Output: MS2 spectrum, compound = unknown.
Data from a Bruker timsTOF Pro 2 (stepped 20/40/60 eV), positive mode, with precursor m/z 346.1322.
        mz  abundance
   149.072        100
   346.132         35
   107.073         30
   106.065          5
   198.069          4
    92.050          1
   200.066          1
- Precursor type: [M+H]+
- From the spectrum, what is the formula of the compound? C18H20ClN3O2
- Deduced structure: C(NC(=O)N1CCOC(c2ccccc2Cl)C1)c1ccc(C)nc1
- Structure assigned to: 2-(2-chlorophenyl)-N-[(6-methylpyridin-3-yl)methyl]morpholine-4-carboxamide
